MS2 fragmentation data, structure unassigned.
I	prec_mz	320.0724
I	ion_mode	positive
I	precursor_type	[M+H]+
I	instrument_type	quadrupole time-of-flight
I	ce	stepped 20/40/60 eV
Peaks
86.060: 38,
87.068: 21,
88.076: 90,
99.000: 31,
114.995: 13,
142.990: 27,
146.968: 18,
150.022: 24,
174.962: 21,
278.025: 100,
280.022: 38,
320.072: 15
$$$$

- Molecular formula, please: C13H18ClNO4S
- Substructures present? sulfonamide, benzene ring, morpholine, aryl chloride
- Compound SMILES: CCCOc1ccc(Cl)cc1S(=O)(=O)N1CCOCC1
